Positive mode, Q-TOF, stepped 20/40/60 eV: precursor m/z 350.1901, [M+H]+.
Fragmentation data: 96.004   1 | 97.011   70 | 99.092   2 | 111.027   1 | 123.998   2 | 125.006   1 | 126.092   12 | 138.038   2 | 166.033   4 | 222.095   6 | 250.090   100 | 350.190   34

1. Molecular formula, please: C18H27N3O2S
2. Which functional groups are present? amide; tertiary amine; piperazine; morpholine; thiophene
3. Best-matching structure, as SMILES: CN1CCN(Cc2ccc(C(=O)N3CCOC4CCCC43)s2)CC1
